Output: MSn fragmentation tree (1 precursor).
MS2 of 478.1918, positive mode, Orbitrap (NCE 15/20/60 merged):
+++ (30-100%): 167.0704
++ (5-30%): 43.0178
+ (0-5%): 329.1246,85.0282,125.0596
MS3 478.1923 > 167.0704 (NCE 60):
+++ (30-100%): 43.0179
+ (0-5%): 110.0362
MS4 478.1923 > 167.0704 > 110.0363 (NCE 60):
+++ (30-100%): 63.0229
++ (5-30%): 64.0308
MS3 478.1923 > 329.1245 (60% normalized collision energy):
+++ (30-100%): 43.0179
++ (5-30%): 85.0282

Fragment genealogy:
C20H32NO12+ -(C11H21NO9)-> C9H11O3+ -(C3H5O)-> C6H6O2+
C20H32NO12+ -(C5H11NO4)-> C15H21O8+
{"adduct": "[M+NH4]+", "formula": "C20H28O12", "class": "Organic oxygen compounds > Organooxygen compounds > Carbohydrates and carbohydrate conjugates", "smiles": "COc1cc(C(C)=O)ccc1OC1OC(COC2OCC(O)C(O)C2O)C(O)C(O)C1O", "name": "Neolloydosin"}
